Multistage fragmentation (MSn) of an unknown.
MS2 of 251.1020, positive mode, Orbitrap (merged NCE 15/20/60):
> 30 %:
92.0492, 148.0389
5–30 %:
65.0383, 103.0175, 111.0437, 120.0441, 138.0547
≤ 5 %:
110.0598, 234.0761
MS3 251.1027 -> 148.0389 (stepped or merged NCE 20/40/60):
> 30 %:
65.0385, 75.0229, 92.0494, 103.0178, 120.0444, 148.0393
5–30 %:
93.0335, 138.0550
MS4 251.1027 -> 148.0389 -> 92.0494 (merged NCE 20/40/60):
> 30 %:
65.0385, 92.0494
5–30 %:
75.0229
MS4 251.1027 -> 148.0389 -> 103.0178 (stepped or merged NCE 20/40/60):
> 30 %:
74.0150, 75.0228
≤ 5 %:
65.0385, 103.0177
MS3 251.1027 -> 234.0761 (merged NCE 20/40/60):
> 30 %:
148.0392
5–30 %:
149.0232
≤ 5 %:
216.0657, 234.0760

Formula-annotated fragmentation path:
C12H15N2O4+ -(C4H9NO2)-> C8H6NO2+ -(C2O2)-> C6H6N+
C12H15N2O4+ -(C4H9NO2)-> C8H6NO2+ -(CH3NO)-> C7H3O+
C12H15N2O4+ -(H3N)-> C12H12NO4+
1. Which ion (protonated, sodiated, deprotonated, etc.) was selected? [M+H]+
2. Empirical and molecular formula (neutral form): C12H14N2O4
3. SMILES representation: NC(=O)c1cccc(C(=O)NCCCC(=O)O)c1
